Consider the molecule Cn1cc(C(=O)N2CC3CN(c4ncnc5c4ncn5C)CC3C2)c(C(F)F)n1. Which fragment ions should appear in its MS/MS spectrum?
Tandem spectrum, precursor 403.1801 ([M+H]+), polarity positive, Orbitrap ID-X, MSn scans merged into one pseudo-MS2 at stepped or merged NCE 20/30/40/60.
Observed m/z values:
Ion m/z | Relative (%)
:--- | :---
113.0508 | 7
141.0457 | 95
159.0364 | 93
184.0880 | 8
212.0932 | 9
363.1672 | 18
383.1739 | 61
403.1801 | 100
